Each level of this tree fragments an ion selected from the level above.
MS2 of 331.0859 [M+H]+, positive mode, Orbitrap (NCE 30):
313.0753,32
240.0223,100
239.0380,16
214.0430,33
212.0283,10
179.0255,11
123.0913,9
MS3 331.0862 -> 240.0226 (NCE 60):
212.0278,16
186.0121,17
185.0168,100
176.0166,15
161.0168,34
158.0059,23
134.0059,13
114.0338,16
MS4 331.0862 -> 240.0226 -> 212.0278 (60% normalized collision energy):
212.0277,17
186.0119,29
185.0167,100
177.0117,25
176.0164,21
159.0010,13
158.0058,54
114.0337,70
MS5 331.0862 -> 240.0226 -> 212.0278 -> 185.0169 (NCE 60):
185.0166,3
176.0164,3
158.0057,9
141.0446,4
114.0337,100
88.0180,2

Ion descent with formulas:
C15H15N4O3S+ -(C3H9NO2)-> C12H6N3OS+ -(CO)-> C11H6N3S+ -(CHN)-> C10H5N2S+
{"formula": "C15H14N4O3S", "smiles": "c1cccc2sc(-c3nccnc3C(=O)NC(CO)CO)nc12"}
